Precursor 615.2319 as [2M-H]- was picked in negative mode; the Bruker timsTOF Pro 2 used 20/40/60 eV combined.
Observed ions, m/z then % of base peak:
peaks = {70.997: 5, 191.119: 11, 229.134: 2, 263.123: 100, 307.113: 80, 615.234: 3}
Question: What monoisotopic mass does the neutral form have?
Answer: 308.1195
Question: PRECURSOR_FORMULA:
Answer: C30H39N4O6S2-
Question: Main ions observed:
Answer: 263.123 C14H19N2OS-
Question: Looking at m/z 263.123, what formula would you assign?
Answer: C14H19N2OS-
Question: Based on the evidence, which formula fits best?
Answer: C15H20N2O3S
Question: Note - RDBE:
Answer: 7
Question: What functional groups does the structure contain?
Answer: carboxylic acid, amide, thiazole
Question: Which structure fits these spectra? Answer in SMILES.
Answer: CC1CC2CC2CC1C(=O)NCc1nc(CC(=O)O)cs1
